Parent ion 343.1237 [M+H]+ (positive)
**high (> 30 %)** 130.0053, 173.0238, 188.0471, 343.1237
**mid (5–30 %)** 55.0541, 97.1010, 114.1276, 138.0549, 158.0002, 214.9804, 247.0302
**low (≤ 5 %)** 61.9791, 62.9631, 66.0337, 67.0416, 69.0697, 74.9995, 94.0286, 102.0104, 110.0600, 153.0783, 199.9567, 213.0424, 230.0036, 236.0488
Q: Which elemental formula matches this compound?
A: C16H23ClN2O2S
Q: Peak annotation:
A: 188.0471 C8H11ClNO2+, 173.0238 C7H8ClNO2+, 55.0541 C4H7+
Q: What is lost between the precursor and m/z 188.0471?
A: C8H13NS
Q: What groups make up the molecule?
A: methoxy; aniline nitrogen; benzene ring; aryl chloride
Q: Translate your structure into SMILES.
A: COc1cc(NC(=S)NC2CCCCCC2)c(OC)cc1Cl
Q: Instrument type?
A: Orbitrap ID-X, MSn scans merged into one pseudo-MS2
Q: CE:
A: merged NCE 20/30/40/60
